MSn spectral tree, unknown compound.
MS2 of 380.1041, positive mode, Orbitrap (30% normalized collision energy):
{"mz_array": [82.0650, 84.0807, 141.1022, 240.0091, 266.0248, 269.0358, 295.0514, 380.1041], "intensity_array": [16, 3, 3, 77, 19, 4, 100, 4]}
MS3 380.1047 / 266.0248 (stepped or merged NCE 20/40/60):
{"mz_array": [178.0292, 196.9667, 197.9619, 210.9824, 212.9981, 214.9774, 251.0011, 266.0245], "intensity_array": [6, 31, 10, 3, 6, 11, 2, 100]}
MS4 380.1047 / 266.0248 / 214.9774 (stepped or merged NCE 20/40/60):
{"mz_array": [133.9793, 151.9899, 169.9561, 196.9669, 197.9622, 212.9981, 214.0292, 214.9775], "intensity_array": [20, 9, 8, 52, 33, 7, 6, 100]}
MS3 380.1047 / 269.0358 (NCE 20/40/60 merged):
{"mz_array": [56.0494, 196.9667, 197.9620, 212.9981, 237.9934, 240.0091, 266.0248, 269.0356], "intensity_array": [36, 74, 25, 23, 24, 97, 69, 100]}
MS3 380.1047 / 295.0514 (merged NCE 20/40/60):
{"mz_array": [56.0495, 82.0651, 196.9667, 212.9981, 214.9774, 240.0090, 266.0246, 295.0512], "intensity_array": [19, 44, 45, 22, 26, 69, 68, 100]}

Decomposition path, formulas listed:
C17H20Cl2N5O+, minus C5H10N2O gives C12H10Cl2N3+
C17H20Cl2N5O+, minus C6H9NO gives C11H11Cl2N4+
C17H20Cl2N5O+, minus C4H7NO gives C13H13Cl2N4+
Question: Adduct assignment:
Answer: [M+H]+
Question: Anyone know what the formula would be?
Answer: C17H19Cl2N5O
Question: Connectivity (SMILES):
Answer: O=C(CN1CCN(c2cnc3cc(Cl)c(Cl)cc3n2)CC1)NC1CC1
